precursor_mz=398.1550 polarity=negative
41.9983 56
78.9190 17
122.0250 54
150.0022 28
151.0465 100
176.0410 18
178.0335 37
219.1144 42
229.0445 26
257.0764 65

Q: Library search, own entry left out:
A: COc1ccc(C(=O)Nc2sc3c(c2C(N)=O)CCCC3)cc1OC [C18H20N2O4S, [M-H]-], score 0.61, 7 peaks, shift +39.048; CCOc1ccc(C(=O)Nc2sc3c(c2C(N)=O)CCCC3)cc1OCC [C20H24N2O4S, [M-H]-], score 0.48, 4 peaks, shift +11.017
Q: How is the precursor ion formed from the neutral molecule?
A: [M-H]-
Q: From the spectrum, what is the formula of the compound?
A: C21H25N3O3S
Q: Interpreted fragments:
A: 257.0764 C14H13N2OS-; 229.0445 C12H9N2OS-; 178.0335 C9H8NOS-; 176.0410 C9H8N2S-; 151.0465 C8H9NS-; 41.9983 CNO-
Q: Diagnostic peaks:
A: 41.9983 = cyanate
Q: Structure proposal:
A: O=C(NC1CCC(O)CC1)c1c(NC(=O)c2cccnc2)sc2c1CCCC2
Q: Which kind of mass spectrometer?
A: Orbitrap ID-X
Q: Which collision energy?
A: NCE 60
